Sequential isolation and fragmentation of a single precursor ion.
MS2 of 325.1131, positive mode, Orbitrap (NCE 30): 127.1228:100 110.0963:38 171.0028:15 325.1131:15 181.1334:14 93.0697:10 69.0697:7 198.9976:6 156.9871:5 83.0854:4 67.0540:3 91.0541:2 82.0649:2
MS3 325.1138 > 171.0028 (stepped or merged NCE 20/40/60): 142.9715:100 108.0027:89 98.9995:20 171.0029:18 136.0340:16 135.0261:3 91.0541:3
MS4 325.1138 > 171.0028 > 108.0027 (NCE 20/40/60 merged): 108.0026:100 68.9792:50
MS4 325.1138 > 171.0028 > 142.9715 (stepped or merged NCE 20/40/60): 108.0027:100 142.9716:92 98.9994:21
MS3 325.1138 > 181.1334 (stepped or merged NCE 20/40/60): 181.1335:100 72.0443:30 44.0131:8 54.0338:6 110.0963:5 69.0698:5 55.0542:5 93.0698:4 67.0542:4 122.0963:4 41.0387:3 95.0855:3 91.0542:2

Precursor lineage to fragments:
C16H22ClN2OS+ -(C8H14N2O)-> C8H8ClS+ -(C2H4Cl)-> C6H4S+
C16H22ClN2OS+ -(C8H14N2O)-> C8H8ClS+ -(C2H4)-> C6H4ClS+
C16H22ClN2OS+ -(C6H5ClS)-> C10H17N2O+
What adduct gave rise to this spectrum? [M+H]+
Which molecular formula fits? C16H21ClN2OS
Write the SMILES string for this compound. O=C(CCSc1ccc(Cl)cc1)NN=C1CCCCCC1
